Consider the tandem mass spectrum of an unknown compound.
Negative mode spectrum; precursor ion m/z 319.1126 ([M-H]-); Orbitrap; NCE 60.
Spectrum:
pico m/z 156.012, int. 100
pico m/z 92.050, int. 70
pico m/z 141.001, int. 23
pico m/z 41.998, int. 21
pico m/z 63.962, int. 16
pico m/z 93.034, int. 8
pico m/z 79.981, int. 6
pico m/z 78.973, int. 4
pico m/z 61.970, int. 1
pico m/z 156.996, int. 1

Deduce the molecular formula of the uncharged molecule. C16H20N2O3S
Can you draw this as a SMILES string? Cc1c(C2CCCCC2)noc1NS(=O)(=O)c1ccccc1
